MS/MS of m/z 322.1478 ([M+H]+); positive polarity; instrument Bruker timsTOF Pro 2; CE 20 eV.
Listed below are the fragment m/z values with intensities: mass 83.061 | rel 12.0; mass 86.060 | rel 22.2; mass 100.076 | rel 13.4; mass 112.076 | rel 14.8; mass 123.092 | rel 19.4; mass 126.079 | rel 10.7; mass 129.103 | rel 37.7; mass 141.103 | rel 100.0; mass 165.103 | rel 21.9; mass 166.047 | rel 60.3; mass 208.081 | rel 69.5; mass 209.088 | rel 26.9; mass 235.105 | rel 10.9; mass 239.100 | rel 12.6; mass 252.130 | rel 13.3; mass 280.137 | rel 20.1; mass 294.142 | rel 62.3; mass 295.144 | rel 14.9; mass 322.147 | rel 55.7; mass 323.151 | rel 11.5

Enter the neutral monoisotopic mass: 321.1401
Molecular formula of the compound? C15H17F2N5O
What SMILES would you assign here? CC(=O)N1CCN(Cc2cn(-c3cc(F)ccc3F)nn2)CC1
